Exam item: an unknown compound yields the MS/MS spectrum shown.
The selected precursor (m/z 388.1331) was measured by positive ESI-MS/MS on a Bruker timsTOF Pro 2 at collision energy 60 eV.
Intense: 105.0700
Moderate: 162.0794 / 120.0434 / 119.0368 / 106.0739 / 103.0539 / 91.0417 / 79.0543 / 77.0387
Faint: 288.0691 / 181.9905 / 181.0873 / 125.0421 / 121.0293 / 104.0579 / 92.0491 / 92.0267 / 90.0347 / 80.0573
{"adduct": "[M+H]+", "formula": "C19H21N3O4S", "groups": "amide, lactam, aniline nitrogen, sulfonamide, benzene ring, piperazine", "smiles": "Cc1ccc(C)c(S(=O)(=O)Nc2ccc(C(=O)N3CCNC(=O)C3)cc2)c1"}
